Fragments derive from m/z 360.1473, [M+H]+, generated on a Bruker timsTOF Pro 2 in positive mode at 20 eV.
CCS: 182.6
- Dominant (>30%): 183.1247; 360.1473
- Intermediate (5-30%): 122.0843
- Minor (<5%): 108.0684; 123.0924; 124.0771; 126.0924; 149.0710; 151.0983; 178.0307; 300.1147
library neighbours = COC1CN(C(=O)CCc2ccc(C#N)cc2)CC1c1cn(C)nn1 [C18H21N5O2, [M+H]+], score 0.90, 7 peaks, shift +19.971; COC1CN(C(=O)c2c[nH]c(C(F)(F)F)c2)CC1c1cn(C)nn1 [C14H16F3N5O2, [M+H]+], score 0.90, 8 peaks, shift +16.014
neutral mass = 359.1394
formula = C17H18FN5O3
fragments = 178.0307 C9H5FNO2+; 126.0924 C7H12NO+
groups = amide, methoxy, benzene ring, pyrrolidine, aryl fluoride
smiles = COC1CN(C(=O)Cc2noc3ccc(F)cc23)CC1c1cn(C)nn1
